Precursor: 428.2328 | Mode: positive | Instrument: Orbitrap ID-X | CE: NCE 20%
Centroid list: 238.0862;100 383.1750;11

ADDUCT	[M+H]+
CANDIDATE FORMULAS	C27H29N3O2 (-1.1 ppm), C20H34F4NO2P (-1.9 ppm), C22H29F4N3O (+2.0 ppm), C21H40Cl2FNS (+3.0 ppm); 44 CHNOPSFCl formulas within 5 ppm
FORMULA	C27H29N3O2
NEUTRAL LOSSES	C2H7N (dimethylamine or ethylamine) to 383.1750
NAME	Mozavaptan
SMILES	c1ccc(C)c(C(=O)Nc2ccc(C(=O)N3CCCC(N(C)C)c4ccccc43)cc2)c1
